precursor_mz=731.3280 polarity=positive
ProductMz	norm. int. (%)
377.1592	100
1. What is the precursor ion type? [2M+Na]+
2. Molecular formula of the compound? C19H22N4O3
3. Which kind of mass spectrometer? Bruker timsTOF Pro 2
4. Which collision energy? 40 eV
5. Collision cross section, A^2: 259.1
